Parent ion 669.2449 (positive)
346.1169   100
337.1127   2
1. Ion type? [2M+Na]+
2. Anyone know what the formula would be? C18H17N3O3
3. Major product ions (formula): 346.1169 C18H17N3NaO3+
4. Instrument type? Bruker timsTOF Pro 2
5. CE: 40 eV
6. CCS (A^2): 246.1
